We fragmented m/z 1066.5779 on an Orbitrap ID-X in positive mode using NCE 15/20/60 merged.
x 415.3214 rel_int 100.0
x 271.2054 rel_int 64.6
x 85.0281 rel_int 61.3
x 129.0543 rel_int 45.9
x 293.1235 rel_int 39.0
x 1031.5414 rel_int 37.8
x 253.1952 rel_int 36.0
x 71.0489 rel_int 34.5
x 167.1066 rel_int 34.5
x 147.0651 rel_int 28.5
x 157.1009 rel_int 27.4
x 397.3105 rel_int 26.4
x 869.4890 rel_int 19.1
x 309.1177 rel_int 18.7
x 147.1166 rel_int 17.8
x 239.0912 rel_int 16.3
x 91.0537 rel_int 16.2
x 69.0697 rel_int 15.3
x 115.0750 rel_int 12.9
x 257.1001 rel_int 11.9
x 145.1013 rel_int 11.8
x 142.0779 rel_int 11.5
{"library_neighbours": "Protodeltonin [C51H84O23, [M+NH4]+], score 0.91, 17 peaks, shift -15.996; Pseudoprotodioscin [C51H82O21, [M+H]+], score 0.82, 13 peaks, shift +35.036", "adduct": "[M+NH4]+", "formula": "C51H84O22", "fragments": "1031.5414 C51H83O21+; 293.1235 C12H21O8+; 129.0543 C6H9O3+; 85.0281 C4H5O2+; 71.0489 C4H7O+", "diagnostic_ions": "69.0697 = prenyl cation", "class": "Steroids and steroid derivatives / Steroidal glycosides", "np_class": "Terpenoids > Steroids > Furostane steroids", "smiles": "CC(CCC1(O)OC2CC3C4CC=C5CC(OC6OC(CO)C(OC7OC(C)C(O)C(O)C7O)C(O)C6OC6OC(C)C(O)C(O)C6O)CCC5(C)C4CCC3(C)C2C1C)COC1OC(CO)C(O)C(O)C1O", "reported_from": "Tribulus terrestris, Trigonella foenum-graecum, Asparagus officinalis, Dioscorea collettii and 20 more"}
